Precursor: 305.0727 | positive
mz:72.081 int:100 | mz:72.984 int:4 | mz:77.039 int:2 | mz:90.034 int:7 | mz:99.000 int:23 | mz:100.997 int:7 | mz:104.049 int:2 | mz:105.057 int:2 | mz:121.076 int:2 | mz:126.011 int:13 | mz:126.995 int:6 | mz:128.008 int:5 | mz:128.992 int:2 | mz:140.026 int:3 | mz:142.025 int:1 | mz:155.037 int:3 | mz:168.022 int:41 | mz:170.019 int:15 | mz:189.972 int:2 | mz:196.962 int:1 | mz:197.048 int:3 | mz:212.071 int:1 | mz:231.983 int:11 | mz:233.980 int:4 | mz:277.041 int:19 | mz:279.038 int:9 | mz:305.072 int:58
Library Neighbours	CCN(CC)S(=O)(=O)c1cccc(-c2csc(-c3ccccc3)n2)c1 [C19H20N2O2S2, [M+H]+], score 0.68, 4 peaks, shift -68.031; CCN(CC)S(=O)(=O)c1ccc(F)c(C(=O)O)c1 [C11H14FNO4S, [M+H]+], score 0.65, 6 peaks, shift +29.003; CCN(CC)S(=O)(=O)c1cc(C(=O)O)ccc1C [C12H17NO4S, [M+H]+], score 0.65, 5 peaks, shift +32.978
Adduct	[M+H]+
Candidate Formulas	C8H18FN2O5PS (-1.3 ppm), C12H17ClN2O3S (+1.9 ppm), C10H8N8O4 (-4.7 ppm), C8H17ClN2O8 (-6.3 ppm), C13H7F3N6 (-9.9 ppm); 67 CHNOPSFCl formulas within 10 ppm
Formula	C12H17ClN2O3S
Fragments	277.041 C10H14ClN2O3S+; 231.983 C8H7ClNO3S+; 168.022 C8H7ClNO+; 140.026 C7H7ClN+; 126.011 C6H5ClN+; 90.034 C6H4N+; 72.081 C4H10N+
Smiles	CCN(CC)S(=O)(=O)c1cc(NC(C)=O)ccc1Cl
Instrument	Bruker timsTOF Pro 2
Collision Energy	20/40/60 eV combined
Ccs	160.9
